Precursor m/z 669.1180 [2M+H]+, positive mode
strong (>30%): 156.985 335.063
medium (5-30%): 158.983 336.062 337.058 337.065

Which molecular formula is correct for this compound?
C13H16ClFN2O3S
2D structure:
CC1CN(C(=O)c2ccc(F)c(Cl)c2)CCN1S(C)(=O)=O
What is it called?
(2S)-4-(3-chloro-4-fluorobenzoyl)-1-methanesulfonyl-2-methylpiperazine
Instrument:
Bruker timsTOF Pro 2
CE:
40 eV
Collision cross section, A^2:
231.3
